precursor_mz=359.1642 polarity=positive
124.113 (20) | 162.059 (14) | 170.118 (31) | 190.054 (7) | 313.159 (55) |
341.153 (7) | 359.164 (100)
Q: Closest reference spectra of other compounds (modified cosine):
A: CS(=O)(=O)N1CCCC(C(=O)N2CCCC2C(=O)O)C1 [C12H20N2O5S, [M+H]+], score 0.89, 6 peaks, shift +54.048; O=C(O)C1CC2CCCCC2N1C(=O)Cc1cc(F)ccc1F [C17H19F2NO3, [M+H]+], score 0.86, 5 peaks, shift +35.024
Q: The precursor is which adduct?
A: [M+H]+
Q: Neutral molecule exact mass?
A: 358.1562
Q: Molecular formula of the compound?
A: C16H26N2O5S
Q: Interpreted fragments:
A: 341.153 C16H25N2O4S+, 313.159 C15H25N2O3S+, 190.054 C7H12NO3S+, 170.118 C9H16NO2+, 162.059 C6H12NO2S+, 124.113 C8H14N+
Q: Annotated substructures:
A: carboxylic acid; amide; sulfonamide; piperidine; pyrrolidine
Q: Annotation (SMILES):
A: CS(=O)(=O)N1CCCC(C(=O)N2C(C(=O)O)CC3CCCCC32)C1
Q: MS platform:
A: Bruker timsTOF Pro 2
Q: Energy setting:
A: 20 eV
Q: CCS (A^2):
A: 181.6
